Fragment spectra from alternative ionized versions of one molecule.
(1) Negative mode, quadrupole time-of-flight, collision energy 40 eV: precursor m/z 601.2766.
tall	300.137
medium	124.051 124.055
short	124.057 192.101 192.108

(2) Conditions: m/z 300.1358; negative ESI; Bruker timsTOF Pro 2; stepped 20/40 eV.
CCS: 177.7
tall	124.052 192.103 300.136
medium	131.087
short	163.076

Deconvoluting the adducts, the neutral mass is 301.1419 from 601.2766 as [2M-H]-, 301.1431 from 300.1358 as [M-H]-.
MolecularFormula:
C16H19N3O3
What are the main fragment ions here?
from the [M-H]- precursor, 192.103 C11H14NO2-; 131.087 C10H11-; 124.052 C5H6N3O-
Proposed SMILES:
C(=O)(O)C(CNC(=O)Cn1cccn1)Cc1cccc(C)c1
So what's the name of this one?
2-[(3-methylphenyl)methyl]-3-[2-(1H-pyrazol-1-yl)acetamido]propanoic acid
